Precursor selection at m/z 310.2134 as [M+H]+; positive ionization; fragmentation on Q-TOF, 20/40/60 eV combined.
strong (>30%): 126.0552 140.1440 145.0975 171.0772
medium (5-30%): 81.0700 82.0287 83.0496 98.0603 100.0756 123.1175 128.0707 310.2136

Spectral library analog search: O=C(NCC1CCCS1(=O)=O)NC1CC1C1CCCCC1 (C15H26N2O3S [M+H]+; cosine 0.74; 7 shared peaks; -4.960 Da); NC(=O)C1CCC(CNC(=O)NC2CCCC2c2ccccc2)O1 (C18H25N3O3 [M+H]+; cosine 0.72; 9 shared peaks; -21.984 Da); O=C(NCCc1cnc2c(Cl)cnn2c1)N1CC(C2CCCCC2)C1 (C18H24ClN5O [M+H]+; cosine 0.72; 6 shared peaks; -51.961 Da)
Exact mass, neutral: 309.2052
Formulas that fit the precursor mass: C16H27N3O3 (+2.9 ppm), C16H27F4N (-5.9 ppm), C13H31N3O3S (-8.1 ppm), C11H25F2N7O (-8.9 ppm); 14 CHNOPSFCl formulas within 10 ppm
Which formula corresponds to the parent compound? C16H27N3O3
Identify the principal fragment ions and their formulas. 171.0772 C7H11N2O3+; 145.0975 C6H13N2O2+; 140.1440 C9H18N+; 128.0707 C6H10NO2+; 126.0552 C6H8NO2+; 98.0603 C5H8NO+; 82.0287 C4H4NO+; 81.0700 C6H9+
Index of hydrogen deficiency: 5
Report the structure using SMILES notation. NC(=O)C1CCC(CNC(=O)NC2CC2C2CCCCC2)O1
